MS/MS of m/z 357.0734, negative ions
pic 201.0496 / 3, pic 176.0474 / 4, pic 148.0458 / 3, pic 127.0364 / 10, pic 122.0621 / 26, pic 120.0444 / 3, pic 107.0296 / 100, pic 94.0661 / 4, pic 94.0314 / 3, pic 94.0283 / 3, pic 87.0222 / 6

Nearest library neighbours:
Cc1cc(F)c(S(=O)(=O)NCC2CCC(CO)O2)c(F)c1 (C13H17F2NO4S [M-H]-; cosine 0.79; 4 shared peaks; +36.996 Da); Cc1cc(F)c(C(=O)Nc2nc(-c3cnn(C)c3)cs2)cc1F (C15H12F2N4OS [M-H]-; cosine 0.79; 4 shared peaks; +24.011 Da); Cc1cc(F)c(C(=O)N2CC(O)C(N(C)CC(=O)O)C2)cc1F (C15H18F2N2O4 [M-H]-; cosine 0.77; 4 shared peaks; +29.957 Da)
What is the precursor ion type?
[M-H]-
Which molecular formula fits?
C15H16F2N2O4S
Degrees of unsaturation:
8
Inferred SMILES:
Cc1cc(F)c(C(=O)N2CC3(C2)C(C(N)=O)CCS3(=O)=O)c(F)c1
Instrument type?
Bruker timsTOF Pro 2
Which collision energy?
60 eV
Collision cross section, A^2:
187.3
